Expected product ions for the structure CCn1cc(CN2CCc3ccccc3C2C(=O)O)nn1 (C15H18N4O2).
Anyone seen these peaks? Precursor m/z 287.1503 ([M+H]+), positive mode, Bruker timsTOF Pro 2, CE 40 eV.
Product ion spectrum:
82.041:363[C3H4N3+] 110.072:999[C5H8N3+] 130.065:53[C9H8N+] 132.081:41[C9H10N+] 241.145:93[C14H17N4+]
